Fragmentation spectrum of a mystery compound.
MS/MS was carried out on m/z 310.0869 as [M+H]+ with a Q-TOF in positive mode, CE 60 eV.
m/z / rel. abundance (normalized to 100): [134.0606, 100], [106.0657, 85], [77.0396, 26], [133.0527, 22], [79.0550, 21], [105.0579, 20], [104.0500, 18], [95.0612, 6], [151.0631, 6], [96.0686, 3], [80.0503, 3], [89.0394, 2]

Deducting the [M+H]+ adduct from the precursor gives 310.0869 - 1.0073 = 309.0796 Da.
We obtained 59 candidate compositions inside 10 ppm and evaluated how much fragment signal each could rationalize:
C14H11N7S -0.1 ppm, 100%
C13H15N3O4S +4.2 ppm, 100%
C16H12ClN5 +4.9 ppm, 100%
Equal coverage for C13H15N3O4S and C14H11N7S in the MS/MS; the formula we report is C13H15N3O4S (+4.2 ppm, RDBE 8).
Here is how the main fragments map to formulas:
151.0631 C8H9NO2+, loss of C5H7N2O2S
134.0606 C8H8NO+, loss of C5H8N2O3S
133.0527 C8H7NO+, loss of C5H9N2O3S
106.0657 C7H8N+, loss of C6H8N2O4S
105.0579 C7H7N+, loss of C6H9N2O4S
104.0500 C7H6N+, loss of C6H10N2O4S
95.0612 C5H7N2+, loss of C8H9NO4S
79.0550 C6H7+, loss of C7H9N3O4S
77.0396 C6H5+, loss of C7H11N3O4S; phenyl
It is 4-(1,2-dimethyl-1H-imidazole-4-sulfonamido)-2-methylbenzoic acid, C13H15N3O4S; SMILES string Cc1cc(NS(=O)(=O)c2cn(C)c(C)n2)ccc1C(=O)O.
